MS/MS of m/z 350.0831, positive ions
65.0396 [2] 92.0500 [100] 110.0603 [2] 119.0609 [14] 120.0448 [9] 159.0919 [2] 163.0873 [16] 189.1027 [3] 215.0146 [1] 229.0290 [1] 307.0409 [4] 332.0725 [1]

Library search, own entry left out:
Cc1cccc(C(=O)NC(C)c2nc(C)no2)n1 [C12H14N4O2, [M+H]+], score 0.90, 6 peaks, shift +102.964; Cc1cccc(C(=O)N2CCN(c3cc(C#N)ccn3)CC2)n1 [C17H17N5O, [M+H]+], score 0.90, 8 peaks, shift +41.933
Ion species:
[M+H]+
Mass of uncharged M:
349.0749
Candidate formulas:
C12H19N3O5S2 (-2.3 ppm), C17H17Cl2N3O (+2.7 ppm), C10H16N5O7P (-8.3 ppm), C18H11F4NO2 (+9.3 ppm); 102 CHNOPSFCl formulas within 10 ppm
Elemental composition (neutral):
C17H17Cl2N3O
Determine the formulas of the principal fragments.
307.0409 C15H13Cl2N2O+, 163.0873 C9H11N2O+, 120.0448 C7H6NO+, 119.0609 C7H7N2+, 92.0500 C6H6N+
Top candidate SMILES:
Cc1cccnc1C(=O)N1CCN(c2ccc(Cl)c(Cl)c2)CC1
Which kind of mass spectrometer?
Bruker timsTOF Pro 2
Collision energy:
40 eV
Collision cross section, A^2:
170.6
